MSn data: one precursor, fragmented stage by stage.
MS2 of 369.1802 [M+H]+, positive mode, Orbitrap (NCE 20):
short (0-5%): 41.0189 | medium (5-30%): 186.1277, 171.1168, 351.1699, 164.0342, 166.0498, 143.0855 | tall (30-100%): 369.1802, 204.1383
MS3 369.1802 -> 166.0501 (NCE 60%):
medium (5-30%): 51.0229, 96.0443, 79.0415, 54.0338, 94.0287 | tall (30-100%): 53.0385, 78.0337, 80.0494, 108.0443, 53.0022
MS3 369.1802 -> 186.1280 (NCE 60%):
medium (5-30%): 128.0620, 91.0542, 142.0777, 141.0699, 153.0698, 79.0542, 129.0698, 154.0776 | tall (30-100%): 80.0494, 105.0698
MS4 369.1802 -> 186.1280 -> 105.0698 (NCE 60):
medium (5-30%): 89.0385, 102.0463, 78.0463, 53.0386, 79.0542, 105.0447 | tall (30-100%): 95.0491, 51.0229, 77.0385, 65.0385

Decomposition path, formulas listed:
C21H25N2O4+ -(C13H17NO)-> C8H8NO3+
C21H25N2O4+ -(C8H9NO4)-> C13H16N+ -(C5H7N)-> C8H9+
{"formula": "C21H24N2O4", "smiles": "COC(=O)c1cncc(C(=O)N2CCC(C(O)c3ccccc3C)CC2)c1"}
